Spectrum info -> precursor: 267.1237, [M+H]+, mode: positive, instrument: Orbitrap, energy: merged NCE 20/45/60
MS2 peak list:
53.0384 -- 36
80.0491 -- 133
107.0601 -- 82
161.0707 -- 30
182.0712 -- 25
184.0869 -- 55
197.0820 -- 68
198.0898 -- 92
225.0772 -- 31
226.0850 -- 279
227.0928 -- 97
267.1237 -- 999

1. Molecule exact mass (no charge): 266.1168
2. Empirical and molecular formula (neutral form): C15H14N4O
3. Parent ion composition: C15H15N4O+
4. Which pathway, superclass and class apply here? Alkaloids; Nicotinic acid alkaloids
5. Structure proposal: Cc1ccnc2c1NC(=O)c1cccnc1N2C1CC1
6. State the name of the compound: 2-cyclopropyl-7-methyl-2,4,9,15-tetrazatricyclo[9.4.0.03,8]pentadeca-1(15),3(8),4,6,9,11,13-heptaen-10-ol
